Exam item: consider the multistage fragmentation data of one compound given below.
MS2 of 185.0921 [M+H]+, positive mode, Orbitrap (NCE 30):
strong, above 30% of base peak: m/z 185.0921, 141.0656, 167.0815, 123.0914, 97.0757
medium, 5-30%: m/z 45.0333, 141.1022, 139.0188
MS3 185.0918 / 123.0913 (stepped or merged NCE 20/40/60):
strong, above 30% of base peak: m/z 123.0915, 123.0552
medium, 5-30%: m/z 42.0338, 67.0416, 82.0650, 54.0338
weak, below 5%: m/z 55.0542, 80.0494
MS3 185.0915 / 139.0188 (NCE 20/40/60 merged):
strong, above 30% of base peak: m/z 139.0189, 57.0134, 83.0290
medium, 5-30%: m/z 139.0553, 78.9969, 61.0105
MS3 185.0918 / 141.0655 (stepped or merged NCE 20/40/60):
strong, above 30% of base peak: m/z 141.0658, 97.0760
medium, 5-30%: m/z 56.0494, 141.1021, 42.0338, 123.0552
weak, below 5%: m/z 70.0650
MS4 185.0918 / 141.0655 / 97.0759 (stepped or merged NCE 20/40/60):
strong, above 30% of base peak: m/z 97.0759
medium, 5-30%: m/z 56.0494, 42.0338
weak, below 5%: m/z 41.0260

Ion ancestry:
C8H13N2O3+, minus CH2O3 gives C7H11N2+
C8H13N2O3+, minus C2H4O gives C6H9N2O2+, minus CO2 gives C5H9N2+
{"formula": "C8H12N2O3", "smiles": "Cc1nn(CCO)c(C)c1C(=O)O"}
